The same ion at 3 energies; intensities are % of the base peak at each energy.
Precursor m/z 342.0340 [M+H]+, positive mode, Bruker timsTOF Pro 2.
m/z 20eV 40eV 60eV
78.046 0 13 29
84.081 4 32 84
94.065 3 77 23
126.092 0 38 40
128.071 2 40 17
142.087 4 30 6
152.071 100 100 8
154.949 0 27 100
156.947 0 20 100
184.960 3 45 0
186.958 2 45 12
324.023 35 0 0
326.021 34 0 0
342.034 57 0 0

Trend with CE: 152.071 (C8H10NO2+) dominant early, 154.949 (C6H4Br+) dominant late.
Question: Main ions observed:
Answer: 324.023 C14H15BrNO3+, 184.960 C7H6BrO+, 154.949 C6H4Br+, 152.071 C8H10NO2+, 142.087 C7H12NO2+, 128.071 C6H10NO2+, 126.092 C7H12NO+, 94.065 C6H8N+
Question: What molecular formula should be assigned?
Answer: C14H16BrNO4
Question: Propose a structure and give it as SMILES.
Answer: O=C(O)C1CCCN(C(=O)COc2cccc(Br)c2)C1
